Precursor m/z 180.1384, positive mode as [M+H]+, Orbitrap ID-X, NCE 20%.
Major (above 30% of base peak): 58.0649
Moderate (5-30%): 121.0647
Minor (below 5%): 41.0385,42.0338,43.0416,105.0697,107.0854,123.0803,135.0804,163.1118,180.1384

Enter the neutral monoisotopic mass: 179.1310. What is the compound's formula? C11H17NO. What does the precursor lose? H3N (ammonia) to 163.1118. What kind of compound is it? Benzenoids / Phenol ethers. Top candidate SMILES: Cc1cccc(C)c1OCC(C)N. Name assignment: Mexiletine.
